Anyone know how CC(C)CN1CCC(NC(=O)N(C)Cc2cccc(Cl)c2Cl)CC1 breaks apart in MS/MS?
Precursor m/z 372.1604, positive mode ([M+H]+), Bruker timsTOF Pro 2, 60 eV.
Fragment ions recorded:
dominant | 158.977 [C7H5Cl2+]
intermediate | 84.081 [C5H10N+] 123.000 [C7H4Cl+] 127.088 [C6H11N2O+] 140.144 [C9H18N+] 183.150 [C10H19N2O+]
minor | 82.065 [C5H8N+] 86.096 [C5H12N+] 89.039 [C7H5+] 98.097 [C6H12N+] 110.097 [C7H12N+] 124.008 [C7H5Cl+] 125.121 [C8H15N+] 138.128 [C9H16N+]
Ion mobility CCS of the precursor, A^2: 186.5
